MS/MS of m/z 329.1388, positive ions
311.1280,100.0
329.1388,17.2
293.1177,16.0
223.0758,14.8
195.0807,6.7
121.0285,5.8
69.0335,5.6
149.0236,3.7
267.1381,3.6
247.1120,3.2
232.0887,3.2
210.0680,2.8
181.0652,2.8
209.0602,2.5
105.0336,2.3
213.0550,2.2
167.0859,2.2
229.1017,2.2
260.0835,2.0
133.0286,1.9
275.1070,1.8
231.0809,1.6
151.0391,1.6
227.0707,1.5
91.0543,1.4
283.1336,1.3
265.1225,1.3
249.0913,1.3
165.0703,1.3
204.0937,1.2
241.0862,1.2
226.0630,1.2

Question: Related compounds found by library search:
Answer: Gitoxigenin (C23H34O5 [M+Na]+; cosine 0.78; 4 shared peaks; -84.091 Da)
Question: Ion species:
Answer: [M+H]+
Question: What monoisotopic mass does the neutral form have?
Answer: 328.1311
Question: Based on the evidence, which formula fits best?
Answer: C19H20O5
Question: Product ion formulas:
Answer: 311.1280 C19H19O4+, 293.1177 C19H17O3+, 267.1381 C18H19O2+, 223.0758 C15H11O2+, 195.0807 C14H11O+, 149.0236 C8H5O3+, 121.0285 C7H5O2+, 69.0335 C4H5O+
Question: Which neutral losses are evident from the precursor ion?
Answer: H2O (water) to 311.1280; H4O2 (two waters) to 293.1177
Question: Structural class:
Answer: Benzenoids > Tetralins
Question: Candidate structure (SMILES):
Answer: CC1CC(=O)C2=C(CCC3(O)C2C(=O)c2cccc(O)c2C3O)C1
Question: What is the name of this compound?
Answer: Panglimycin C
Question: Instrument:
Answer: Orbitrap ID-X
Question: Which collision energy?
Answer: merged NCE 15/20/60
